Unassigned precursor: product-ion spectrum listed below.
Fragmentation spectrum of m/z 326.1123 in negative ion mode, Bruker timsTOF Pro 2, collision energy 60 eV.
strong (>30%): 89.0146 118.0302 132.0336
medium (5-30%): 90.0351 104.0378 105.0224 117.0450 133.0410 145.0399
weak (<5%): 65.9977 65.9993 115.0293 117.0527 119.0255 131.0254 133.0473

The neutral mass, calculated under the [M-H]- assumption, is 326.1123 + 1.0073 = 327.1196 Da.
formula_candidates=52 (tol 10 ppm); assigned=C15H16F3N3O2; error=+0.4 ppm; rdbe=8
Proposed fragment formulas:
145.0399 C8H5N2O-, loss of C7H10F3NO
118.0302 C7H4NO-, loss of C8H11F3N2O
105.0224 C6H3NO-, loss of C9H12F3N2O
104.0378 C6H4N2-, loss of C9H11F3NO2
89.0146 C5HN2-, loss of C10H14F3NO2
Conclusion: 4-methyl-2-oxo-1-{2-oxo-2-[3-(trifluoromethyl)piperidin-1-yl]ethyl}-1,2-dihydropyridine-3-carbonitrile, C15H16F3N3O2, Cc1ccn(CC(=O)N2CCCC(C(F)(F)F)C2)c(=O)c1C#N.
